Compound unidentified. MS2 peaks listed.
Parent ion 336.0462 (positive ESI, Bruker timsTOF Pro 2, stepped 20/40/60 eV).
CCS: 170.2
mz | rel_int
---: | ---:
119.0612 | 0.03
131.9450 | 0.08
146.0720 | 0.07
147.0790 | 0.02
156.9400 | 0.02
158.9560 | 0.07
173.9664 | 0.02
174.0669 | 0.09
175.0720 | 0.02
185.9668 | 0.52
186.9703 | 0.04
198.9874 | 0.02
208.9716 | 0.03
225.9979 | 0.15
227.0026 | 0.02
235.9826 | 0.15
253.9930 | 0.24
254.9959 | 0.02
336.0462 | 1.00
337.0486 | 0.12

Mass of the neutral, [M+H]+ basis: 336.0462 - 1.0073 = 335.0389 Da
Elemental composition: C13H14BrN5O, +2.2 ppm, RDBE 9.
Fragment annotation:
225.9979 C8H9BrN3+, loss of C5H6N2O
185.9668 C5H5BrN3+, loss of C8H10N2O
158.9560 C4H4BrN2+, loss of C9H11N3O
146.0720 C8H8N3+, loss of C5H7BrN2O
119.0612 C7H7N2+, loss of C6H8BrN3O
Substructures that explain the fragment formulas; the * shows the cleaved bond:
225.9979 *C1CCN(c2ncncc2Br)C1
158.9560 *c1ncncc1Br
146.0720 *c1cncnc1N1CCC(*)C1
Identification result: 5-bromo-4-[3-(3-cyclopropyl-1,2,4-oxadiazol-5-yl)pyrrolidin-1-yl]pyrimidine (C13H14BrN5O) with SMILES Brc1cncnc1N1CCC(c2nc(C3CC3)no2)C1.
